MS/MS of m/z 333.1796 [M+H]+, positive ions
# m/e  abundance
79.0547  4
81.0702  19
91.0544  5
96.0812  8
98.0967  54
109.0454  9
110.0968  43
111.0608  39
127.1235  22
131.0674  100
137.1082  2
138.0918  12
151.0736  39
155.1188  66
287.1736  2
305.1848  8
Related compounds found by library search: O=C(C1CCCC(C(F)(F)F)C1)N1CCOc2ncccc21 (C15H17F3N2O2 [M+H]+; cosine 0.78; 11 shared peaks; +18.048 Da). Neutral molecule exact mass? 332.1712. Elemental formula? C16H23F3N2O2. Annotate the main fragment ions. 155.1188 C8H15N2O+, 151.0736 C7H10F3+, 131.0674 C7H9F2+, 127.1235 C7H15N2+, 111.0608 C7H8F+, 110.0968 C7H12N+, 98.0967 C6H12N+, 81.0702 C6H9+. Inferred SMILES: O=C1CN(C(=O)C2CCCC(C(F)(F)F)C2)C2CCCCC2N1. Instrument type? Bruker timsTOF Pro 2. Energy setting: 40 eV. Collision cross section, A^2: 178.3.
